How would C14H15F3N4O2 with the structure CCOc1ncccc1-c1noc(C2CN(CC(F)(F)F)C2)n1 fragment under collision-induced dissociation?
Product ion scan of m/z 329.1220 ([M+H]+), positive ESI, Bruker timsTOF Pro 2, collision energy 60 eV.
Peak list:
'81.045' '11'
'83.011' '5'
'91.030' '17'
'92.032' '43'
'93.045' '11'
'94.029' '6'
'103.030' '2'
'106.041' '12'
'108.056' '8'
'109.040' '8'
'110.022' '3'
'112.037' '26'
'118.041' '75'
'119.025' '7'
'120.056' '4'
'121.040' '4'
'134.036' '5'
'136.051' '100'
'148.051' '5'
'162.031' '7'
Ion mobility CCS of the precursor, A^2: 175.1
